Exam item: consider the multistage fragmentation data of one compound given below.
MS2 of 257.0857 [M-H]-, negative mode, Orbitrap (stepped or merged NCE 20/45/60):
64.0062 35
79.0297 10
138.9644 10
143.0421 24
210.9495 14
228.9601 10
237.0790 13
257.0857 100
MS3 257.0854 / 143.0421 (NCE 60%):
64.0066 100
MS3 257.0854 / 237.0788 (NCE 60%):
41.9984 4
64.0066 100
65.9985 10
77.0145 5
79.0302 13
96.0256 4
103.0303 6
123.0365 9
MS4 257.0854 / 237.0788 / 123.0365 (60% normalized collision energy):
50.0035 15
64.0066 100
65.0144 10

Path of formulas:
C10H11F2N4O2-, minus FH gives C10H10FN4O2-
Formula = C10H12F2N4O2
Smiles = Cn1c(NCC(C)(F)F)c(C#N)c(=O)n(C)c1=O
